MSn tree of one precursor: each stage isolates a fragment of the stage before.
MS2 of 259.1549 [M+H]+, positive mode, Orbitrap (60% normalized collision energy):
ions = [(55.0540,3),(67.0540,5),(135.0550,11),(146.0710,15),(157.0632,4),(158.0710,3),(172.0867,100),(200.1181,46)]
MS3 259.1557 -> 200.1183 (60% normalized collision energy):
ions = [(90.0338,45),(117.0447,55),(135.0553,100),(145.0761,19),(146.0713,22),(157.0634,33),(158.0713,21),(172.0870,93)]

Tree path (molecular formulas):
C14H19N4O+ -(C2H5NO)-> C12H14N3+
{"formula": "C14H18N4O", "smiles": "CNC(=O)C1CCCCN1c1ccc(C#N)c(C)n1"}
